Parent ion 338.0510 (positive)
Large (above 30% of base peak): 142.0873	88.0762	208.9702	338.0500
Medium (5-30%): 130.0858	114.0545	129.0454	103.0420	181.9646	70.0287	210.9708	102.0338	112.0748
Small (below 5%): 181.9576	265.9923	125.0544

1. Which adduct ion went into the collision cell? [M+H]+
2. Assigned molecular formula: C14H16BrN3O2
3. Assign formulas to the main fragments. 208.9702 C8H6BrN2+, 142.0873 C7H12NO2+, 130.0858 C6H12NO2+, 114.0545 C5H8NO2+, 88.0762 C4H10NO+
4. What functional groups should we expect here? amide; aniline nitrogen; nitrile; benzene ring; morpholine; aryl bromide
5. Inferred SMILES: N#Cc1c(Br)cccc1NCCC(=O)N1CCOCC1
6. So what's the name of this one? 2-bromo-6-{[3-(morpholin-4-yl)-3-oxopropyl]amino}benzonitrile
7. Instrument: Bruker timsTOF Pro 2
8. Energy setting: stepped 20/40/60 eV
9. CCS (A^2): 237.9
